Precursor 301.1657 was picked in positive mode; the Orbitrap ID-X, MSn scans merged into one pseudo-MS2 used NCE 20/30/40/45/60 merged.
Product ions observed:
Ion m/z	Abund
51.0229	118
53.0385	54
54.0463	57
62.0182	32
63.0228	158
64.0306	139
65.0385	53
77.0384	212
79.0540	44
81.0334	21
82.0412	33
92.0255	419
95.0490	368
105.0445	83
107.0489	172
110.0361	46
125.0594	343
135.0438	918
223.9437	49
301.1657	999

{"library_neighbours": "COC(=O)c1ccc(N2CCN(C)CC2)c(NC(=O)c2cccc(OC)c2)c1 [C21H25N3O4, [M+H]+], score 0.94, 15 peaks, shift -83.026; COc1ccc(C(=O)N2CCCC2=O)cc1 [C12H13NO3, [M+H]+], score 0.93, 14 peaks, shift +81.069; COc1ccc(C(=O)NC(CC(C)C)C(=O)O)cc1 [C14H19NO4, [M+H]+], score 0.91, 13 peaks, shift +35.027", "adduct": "[M+H]+", "candidate_formulas": "C16H20N4O2 (-0.7 ppm), C13H24ClF3N2 (+1.4 ppm), C15H24O6 (+3.8 ppm); 15 CHNOPSFCl formulas within 5 ppm", "formula": "C16H20N4O2", "fragments": "135.0438 C8H7O2+; 107.0489 C7H7O+; 105.0445 C6H5N2+; 95.0490 C6H7O+; 92.0255 C6H4O+; 77.0384 C6H5+; 64.0306 C5H4+; 63.0228 C5H3+", "diagnostic_ions": "135.0438 = methylenedioxybenzyl or methoxybenzoyl, 77.0384 = phenyl", "name": "7-(3-METHOXYBENZOYL)-3-(PROPAN-2-YL)-5H,6H,7H,8H-[1,2,4]TRIAZOLO[4,3-A]PYRAZINE", "smiles": "COc1cccc(C(=O)N2CCn3c(nnc3C(C)C)C2)c1"}
